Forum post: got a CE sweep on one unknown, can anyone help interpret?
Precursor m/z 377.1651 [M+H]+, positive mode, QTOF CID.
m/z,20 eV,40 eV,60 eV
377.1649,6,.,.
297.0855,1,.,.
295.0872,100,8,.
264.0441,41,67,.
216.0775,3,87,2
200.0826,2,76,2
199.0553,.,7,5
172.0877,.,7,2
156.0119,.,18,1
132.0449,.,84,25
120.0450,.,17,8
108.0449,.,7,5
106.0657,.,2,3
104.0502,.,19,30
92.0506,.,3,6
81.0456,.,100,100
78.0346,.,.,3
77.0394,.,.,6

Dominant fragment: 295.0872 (C12H15N4O3S+) at low energy, 81.0456 (C4H5N2+) at high energy.
MolecularFormula: C18H24N4O3S. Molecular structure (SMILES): CN(C1CCCCC1)S(=O)(=O)c1ccc(NC(=O)Cn2cccn2)cc1.
